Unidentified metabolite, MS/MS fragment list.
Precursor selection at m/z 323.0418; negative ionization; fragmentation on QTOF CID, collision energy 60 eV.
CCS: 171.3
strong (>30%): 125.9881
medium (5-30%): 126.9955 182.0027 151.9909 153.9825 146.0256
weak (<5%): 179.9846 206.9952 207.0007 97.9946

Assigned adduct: [M-H]-. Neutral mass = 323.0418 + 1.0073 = 324.0491 Da.
Formula: C12H12ClF3N2O3, +0.7 ppm, RDBE 6 (one of 97 candidates at 10 ppm).
Annotated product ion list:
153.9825 C7H3ClO2-, loss of C5H8F3N2O
151.9909 C7H3ClNO-, loss of C5H8F3NO2
126.9955 C6H4ClO-, loss of C6H7F3N2O2
Fragments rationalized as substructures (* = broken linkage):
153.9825 *C(=O)c1ccc(O)c(Cl)c1
151.9909 *NC(=O)c1ccc(*)c(Cl)c1
126.9955 *c1ccc(O)c(Cl)c1
Top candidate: 2-[(3-chloro-4-hydroxyphenyl)formamido]-N-methyl-N-(2,2,2-trifluoroethyl)acetamide, C12H12ClF3N2O3, SMILES CN(CC(F)(F)F)C(=O)CNC(=O)c1ccc(O)c(Cl)c1
